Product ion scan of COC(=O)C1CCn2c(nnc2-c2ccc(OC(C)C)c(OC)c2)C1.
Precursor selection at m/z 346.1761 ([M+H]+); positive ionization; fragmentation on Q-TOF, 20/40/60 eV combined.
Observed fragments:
TALL, > 30 % | 346.1767 [C18H24N3O4+], 304.1296 [C15H18N3O4+], 289.1067 [C14H15N3O4+]
MEDIUM, 5–30 % | 229.0855, 200.0828 [C11H10N3O+], 244.1090 [C13H14N3O2+], 172.0879 [C10H10N3+], 261.1118
SHORT, ≤ 5 % | 202.0982 [C11H12N3O+], 228.0775 [C12H10N3O2+], 302.1138 [C15H16N3O4+]
CCS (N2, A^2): 189.2
